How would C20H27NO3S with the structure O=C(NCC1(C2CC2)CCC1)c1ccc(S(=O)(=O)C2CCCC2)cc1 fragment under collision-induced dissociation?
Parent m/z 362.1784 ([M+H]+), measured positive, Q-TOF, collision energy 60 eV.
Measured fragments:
79.055:3 81.070:5 93.034:14 104.026:15 109.102:8 121.029:100 168.996:21 186.023:3
Ion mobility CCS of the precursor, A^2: 196.5
